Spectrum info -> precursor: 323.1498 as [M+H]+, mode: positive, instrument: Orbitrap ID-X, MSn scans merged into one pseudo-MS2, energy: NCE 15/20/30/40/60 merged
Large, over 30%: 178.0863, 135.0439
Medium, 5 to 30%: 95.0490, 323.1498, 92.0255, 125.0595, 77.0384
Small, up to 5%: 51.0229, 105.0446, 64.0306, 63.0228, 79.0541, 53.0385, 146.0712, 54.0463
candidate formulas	C15H22ClF3N2 (+0.5 ppm), C18H18N4O2 (-1.4 ppm), C9H20FN8O2P (-1.7 ppm), C11H18N10S (-3.5 ppm); 21 CHNOPSFCl formulas within 5 ppm
formula	C18H18N4O2
precursor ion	C18H19N4O2+
fragments	178.0863 C10H12NO2+; 135.0439 C8H7O2+; 95.0490 C6H7O+; 92.0255 C6H4O+; 77.0384 C6H5+
smiles	COc1ccc(C(=O)NCCn2ccnc2-c2cccnc2)cc1
